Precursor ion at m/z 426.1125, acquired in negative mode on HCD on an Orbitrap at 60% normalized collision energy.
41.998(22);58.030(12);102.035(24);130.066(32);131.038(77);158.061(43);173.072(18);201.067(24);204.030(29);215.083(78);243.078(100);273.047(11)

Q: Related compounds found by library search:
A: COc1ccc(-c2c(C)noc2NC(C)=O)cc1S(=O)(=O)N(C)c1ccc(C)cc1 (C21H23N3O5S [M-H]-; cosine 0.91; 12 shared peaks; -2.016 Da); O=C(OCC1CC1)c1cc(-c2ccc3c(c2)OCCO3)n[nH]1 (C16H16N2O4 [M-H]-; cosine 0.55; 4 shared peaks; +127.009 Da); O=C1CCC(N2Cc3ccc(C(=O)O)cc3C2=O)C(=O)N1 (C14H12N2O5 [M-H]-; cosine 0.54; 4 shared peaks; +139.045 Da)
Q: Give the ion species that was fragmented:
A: [M-H]-
Q: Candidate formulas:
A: C21H21N3O5S (-1.0 ppm), C16H21F4N3O4S (+2.1 ppm), C15H27Cl2N5O3S (-3.3 ppm), C22H23ClN3O2P (-4.4 ppm); 108 CHNOPSFCl formulas within 5 ppm
Q: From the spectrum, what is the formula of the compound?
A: C21H21N3O5S
Q: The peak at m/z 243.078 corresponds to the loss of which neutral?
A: C8H9NO2S
Q: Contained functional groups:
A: amide; methoxy; aniline nitrogen; sulfonamide; benzene ring
Q: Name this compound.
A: N-{4-[3-(2,3-DIHYDRO-1H-INDOLE-1-SULFONYL)-4-METHOXYPHENYL]-3-METHYL-1,2-OXAZOL-5-YL}ACETAMIDE
Q: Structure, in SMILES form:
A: COc1ccc(-c2c(C)noc2NC(C)=O)cc1S(=O)(=O)N1CCc2ccccc21
